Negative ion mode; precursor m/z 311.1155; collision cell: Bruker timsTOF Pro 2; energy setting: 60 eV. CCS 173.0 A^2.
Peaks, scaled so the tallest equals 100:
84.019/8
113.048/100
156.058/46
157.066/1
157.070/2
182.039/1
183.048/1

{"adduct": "[M-H]-", "formula": "C16H16N4O3", "smiles": "COc1ccc2cccc(CC(=O)NCc3n[nH]c(=O)[nH]3)c2c1"}
